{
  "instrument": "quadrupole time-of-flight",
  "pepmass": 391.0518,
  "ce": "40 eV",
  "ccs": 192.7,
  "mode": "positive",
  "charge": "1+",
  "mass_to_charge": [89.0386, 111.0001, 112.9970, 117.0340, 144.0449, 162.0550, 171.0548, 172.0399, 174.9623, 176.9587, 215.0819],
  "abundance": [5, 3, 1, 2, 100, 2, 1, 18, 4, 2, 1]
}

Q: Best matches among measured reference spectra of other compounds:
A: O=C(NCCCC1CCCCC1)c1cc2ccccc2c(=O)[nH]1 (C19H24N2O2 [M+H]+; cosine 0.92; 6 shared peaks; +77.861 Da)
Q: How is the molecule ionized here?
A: [M+H]+
Q: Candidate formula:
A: C18H15ClN2O4S
Q: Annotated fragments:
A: 174.9623 C6H4ClO2S+; 172.0399 C10H6NO2+; 144.0449 C9H6NO+
Q: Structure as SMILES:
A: O=C(NCCS(=O)(=O)c1ccc(Cl)cc1)c1cc2ccccc2c(=O)[nH]1
Q: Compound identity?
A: N-[2-(4-chlorobenzenesulfonyl)ethyl]-1-oxo-1,2-dihydroisoquinoline-3-carboxamide
